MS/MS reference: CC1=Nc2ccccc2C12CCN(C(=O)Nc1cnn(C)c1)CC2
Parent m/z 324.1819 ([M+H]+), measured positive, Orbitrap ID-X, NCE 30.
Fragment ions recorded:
98.0713:2 124.0506:7 141.0772:7 157.0888:5 158.0966:13 167.0929:13 169.0889:10 172.1124:20 182.0969:2 184.1123:100 201.1389:3 227.1184:50
